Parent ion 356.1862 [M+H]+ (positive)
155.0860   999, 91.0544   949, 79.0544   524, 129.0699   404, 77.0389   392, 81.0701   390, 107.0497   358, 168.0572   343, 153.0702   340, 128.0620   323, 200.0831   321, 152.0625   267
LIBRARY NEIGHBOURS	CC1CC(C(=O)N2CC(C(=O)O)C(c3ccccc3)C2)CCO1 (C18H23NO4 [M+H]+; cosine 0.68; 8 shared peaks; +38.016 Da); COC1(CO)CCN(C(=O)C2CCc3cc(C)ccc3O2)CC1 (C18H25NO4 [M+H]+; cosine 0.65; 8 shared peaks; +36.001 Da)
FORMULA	C21H25NO4
GROUPS	amide; alcohol; benzene ring
SMILES	Cc1ccc(Oc2ccc(OCC(=O)NC3CCC(O)CC3)cc2)cc1
INSTRUMENT	Bruker timsTOF Pro 2
COLLISION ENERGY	60 eV
CCS	203.2
